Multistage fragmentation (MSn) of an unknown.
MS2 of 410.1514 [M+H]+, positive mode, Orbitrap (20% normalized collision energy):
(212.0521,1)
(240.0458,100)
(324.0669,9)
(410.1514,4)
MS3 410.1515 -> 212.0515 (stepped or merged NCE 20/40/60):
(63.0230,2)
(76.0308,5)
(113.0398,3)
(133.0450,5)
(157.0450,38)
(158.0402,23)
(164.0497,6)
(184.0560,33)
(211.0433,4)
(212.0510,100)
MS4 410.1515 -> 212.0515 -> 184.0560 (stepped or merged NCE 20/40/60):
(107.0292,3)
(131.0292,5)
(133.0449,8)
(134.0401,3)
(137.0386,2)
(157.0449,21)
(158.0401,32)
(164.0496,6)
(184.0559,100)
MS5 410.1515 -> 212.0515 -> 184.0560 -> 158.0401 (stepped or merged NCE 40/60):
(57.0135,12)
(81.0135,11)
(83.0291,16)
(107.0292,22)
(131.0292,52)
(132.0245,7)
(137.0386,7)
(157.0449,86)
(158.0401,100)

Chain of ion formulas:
C22H21FN3O4+ -(C9H14N2O3)-> C13H7FNO+ -(CO)-> C12H7FN+ -(C2H2)-> C10H5FN+
Composition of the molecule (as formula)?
C22H20FN3O4
In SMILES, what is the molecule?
C1CN(C(=O)C2(O)CC2)CCN1C(=O)c1ccc(-c2nc3ccc(F)cc3o2)cc1
